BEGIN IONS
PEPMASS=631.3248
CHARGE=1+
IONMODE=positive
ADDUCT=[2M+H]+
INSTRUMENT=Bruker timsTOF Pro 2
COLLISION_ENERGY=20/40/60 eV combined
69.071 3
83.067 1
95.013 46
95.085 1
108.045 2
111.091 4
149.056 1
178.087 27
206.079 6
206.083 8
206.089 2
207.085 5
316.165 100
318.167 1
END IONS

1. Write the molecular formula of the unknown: C17H21N3O3
2. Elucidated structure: CC(c1noc(C2CCN(C(=O)c3ccoc3)CC2)n1)C1CC1
